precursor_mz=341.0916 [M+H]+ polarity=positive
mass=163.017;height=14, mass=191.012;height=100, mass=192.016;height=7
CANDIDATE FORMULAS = C13H14ClFN6O2 (-2.2 ppm), C16H12F4N2O2 (+2.4 ppm), C9H20F3N2O4PS (+2.9 ppm), C12H19Cl2FN4O2 (-7.6 ppm), C21H12F4 (-9.4 ppm); 99 CHNOPSFCl formulas within 10 ppm
FORMULA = C16H12F4N2O2
FRAGMENTS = 191.012 C8H3F4O+, 163.017 C7H3F4+
SMILES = c1(C(F)(F)F)cc(C(=O)N2CC(C)Oc3ncccc32)ccc1F
INSTRUMENT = Bruker timsTOF Pro 2
COLLISION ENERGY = 40 eV
CCS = 174.0
